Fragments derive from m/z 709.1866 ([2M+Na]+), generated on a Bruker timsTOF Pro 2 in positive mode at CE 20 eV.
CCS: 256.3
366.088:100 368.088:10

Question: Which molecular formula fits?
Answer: C17H17N3O3S
Question: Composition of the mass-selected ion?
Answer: C34H34N6NaO6S2+
